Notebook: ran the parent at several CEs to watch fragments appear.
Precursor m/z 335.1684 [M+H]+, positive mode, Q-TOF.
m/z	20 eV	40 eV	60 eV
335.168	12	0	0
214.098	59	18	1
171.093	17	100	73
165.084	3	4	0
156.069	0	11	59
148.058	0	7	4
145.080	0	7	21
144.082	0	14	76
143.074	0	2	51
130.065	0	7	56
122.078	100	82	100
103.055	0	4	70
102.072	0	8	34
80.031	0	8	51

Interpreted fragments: 214.098 C12H12N3O+, 171.093 C8H12FN2O+, 156.069 C7H9FN2O+, 130.065 C9H8N+, 122.078 C5H10F2N+, 102.072 C5H9FN+, 80.031 C2H4F2N+
Candidate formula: C17H20F2N4O
Resolved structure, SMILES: CC(NC(=O)N1CCCC1C(F)F)c1cccc(-n2cccn2)c1
What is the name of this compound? (2S)-2-(difluoromethyl)-N-{1-[3-(1H-pyrazol-1-yl)phenyl]ethyl}pyrrolidine-1-carboxamide
